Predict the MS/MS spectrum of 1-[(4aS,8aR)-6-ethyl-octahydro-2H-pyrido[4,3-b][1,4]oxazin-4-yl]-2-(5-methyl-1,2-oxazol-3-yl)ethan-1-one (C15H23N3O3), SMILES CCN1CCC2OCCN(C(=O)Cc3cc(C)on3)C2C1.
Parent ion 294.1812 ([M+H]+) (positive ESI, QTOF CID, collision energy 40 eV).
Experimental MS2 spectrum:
productMz:74.0610, y:47
productMz:80.0506, y:48
productMz:82.0662, y:145
productMz:84.0817, y:166
productMz:96.0450, y:288
productMz:98.0971, y:390
productMz:100.0761, y:60
productMz:108.0816, y:94
productMz:110.0971, y:909
productMz:112.0764, y:48
productMz:112.1127, y:87
productMz:114.0920, y:345
productMz:123.0560, y:524
productMz:124.0399, y:670
productMz:125.1083, y:44
productMz:126.0923, y:66
productMz:128.1076, y:66
productMz:167.0820, y:462
productMz:170.1419, y:89
productMz:171.1499, y:999
